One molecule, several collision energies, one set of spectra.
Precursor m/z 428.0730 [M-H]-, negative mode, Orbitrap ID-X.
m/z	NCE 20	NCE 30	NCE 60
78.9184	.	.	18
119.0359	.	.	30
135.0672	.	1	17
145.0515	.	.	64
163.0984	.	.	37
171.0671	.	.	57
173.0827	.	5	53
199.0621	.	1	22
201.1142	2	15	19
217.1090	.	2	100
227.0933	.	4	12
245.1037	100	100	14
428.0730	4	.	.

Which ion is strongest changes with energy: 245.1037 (C12H13N4O2-) at the low end, 217.1090 (C11H13N4O-) at the high end.
FRAGMENTS	245.1037 C12H13N4O2-; 227.0933 C12H11N4O-; 217.1090 C11H13N4O-; 201.1142 C11H13N4-; 199.0621 C10H7N4O-; 173.0827 C9H9N4-; 171.0671 C9H7N4-; 163.0984 C8H11N4-
FORMULA	C19H20BrN5O2
SMILES	O=C(Nc1cncnc1N1CCCC1)C1CC(=O)N(c2cccc(Br)c2)C1
